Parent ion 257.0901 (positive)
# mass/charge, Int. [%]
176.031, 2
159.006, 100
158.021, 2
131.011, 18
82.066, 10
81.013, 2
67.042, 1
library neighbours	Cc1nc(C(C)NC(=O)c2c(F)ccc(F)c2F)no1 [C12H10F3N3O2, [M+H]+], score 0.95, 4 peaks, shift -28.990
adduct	[M+H]+
formula	C12H11F3N2O
smiles	C(CC)(CC#N)NC(=O)c1cc(F)c(F)cc1F
instrument	Bruker timsTOF Pro 2
collision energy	40 eV
ccs	150.8
